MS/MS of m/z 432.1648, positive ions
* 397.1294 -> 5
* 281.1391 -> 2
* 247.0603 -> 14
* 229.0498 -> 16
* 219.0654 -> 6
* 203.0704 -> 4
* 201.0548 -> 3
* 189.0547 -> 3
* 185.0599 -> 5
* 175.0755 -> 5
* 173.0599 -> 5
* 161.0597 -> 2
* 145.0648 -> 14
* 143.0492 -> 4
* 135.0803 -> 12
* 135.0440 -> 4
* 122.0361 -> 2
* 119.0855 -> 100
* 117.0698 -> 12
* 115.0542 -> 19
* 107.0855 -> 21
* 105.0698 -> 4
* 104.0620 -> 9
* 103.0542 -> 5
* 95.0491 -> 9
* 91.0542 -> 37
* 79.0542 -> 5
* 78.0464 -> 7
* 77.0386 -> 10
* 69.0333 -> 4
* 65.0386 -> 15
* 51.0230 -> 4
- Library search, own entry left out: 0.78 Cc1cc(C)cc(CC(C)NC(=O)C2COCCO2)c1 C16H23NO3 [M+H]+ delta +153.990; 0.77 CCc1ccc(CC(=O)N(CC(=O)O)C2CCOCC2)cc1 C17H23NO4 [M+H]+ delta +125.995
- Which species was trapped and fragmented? [M+NH4]+
- Candidate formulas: C22H22O8 (-1.2 ppm), C17H26Cl2F6 (-1.5 ppm), C13H27ClF4N4S2 (+1.9 ppm), C10H20ClF5N8O2 (-2.0 ppm), C18H30Cl2FO3P (+3.9 ppm); 100 CHNOPSFCl formulas within 5 ppm
- Determine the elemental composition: C22H22O8
- What's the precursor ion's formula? C22H26NO8+
- Interpreted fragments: 247.0603 C13H11O5+; 229.0498 C13H9O4+; 145.0648 C10H9O+; 135.0803 C9H11O+; 115.0542 C9H7+; 107.0855 C8H11+; 91.0542 C7H7+; 65.0386 C5H5+
- Which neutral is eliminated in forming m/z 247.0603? C9H15NO3
- Can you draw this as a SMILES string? COc1cc(C2c3cc4c(cc3C(O)C3COC(=O)C23)OCO4)cc(OC)c1OC
- Most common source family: Berberidaceae
- Instrument: Orbitrap ID-X, MSn scans merged into one pseudo-MS2
- Collision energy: NCE 15/20/40/60 merged
